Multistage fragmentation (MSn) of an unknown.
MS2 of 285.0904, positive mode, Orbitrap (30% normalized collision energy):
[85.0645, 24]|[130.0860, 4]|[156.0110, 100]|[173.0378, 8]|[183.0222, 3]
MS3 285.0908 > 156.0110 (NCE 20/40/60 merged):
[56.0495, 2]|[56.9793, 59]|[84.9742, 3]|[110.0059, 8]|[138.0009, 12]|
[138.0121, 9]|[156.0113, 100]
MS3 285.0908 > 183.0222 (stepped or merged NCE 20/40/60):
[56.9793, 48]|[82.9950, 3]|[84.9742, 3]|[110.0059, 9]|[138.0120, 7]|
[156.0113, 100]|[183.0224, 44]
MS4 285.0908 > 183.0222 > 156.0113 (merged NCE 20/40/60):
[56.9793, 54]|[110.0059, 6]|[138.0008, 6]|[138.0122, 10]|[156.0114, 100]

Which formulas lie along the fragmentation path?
C12H17N2O4S+ -(C6H11NO2)-> C6H6NO2S+
C12H17N2O4S+ -(C5H10O2)-> C7H7N2O2S+ -(CHN)-> C6H6NO2S+
Which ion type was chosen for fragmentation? [M+H]+. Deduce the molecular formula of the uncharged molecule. C12H16N2O4S. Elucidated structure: O=C(O)c1csc(CCNC(=O)C2CCCCO2)n1.
